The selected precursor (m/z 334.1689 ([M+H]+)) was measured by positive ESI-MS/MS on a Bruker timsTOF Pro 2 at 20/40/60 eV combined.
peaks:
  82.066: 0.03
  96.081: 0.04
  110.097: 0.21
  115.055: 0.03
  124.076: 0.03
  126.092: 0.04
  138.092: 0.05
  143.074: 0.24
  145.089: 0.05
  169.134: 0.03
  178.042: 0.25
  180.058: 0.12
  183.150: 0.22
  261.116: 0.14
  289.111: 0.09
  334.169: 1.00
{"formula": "C18H24ClN3O", "fragments": "289.111 C16H18ClN2O+; 261.116 C15H18ClN2+; 183.150 C10H19N2O+; 180.058 C10H11ClN+; 178.042 C10H9ClN+; 143.074 C10H9N+; 138.092 C8H12NO+; 110.097 C7H12N+", "groups": "amide, tertiary amine, benzene ring, indole, piperidine, aryl chloride", "smiles": "CCNC(=O)C1CCCN(CCn2ccc3cc(Cl)ccc32)C1"}
